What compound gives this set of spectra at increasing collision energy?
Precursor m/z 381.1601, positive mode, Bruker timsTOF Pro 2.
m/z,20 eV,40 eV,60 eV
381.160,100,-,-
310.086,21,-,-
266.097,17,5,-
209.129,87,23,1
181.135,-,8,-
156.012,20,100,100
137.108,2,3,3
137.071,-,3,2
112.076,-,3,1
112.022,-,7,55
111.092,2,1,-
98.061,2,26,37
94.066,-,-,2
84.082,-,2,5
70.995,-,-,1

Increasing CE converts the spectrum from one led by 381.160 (C17H25N4O4S+) to one led by 156.012 (C6H6NO2S+).
Question: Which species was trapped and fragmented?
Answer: [M+H]+
Question: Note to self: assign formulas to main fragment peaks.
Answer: 310.086 C13H16N3O4S+; 266.097 C12H16N3O2S+; 209.129 C11H17N2O2+; 156.012 C6H6NO2S+; 112.022 C5H6NS+; 98.061 C5H8NO+
Question: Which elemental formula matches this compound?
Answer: C17H24N4O4S
Question: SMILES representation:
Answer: C1CCN(C(=O)N2CCCC(C(=O)NC(C)c3ncc(C(=O)O)s3)C2)C1
